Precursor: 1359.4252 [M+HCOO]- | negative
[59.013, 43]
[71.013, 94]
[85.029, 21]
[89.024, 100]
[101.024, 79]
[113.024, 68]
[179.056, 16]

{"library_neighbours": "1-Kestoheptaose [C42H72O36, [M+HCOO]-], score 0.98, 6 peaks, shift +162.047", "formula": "C48H82O41", "groups": "alcohol; glycoside", "name": "Fructo-oligosaccharide DP8/GF7", "smiles": "OCC1OC(OC2(COC3(COC4(COC5(COC6(COC7(COC8(CO)OC(CO)C(O)C8O)OC(CO)C(O)C7O)OC(CO)C(O)C6O)OC(CO)C(O)C5O)OC(CO)C(O)C4O)OC(CO)C(O)C3O)OC(CO)C(O)C2O)C(O)C(O)C1O", "instrument": "Orbitrap ID-X", "collision_energy": "NCE 15/20/60 merged"}
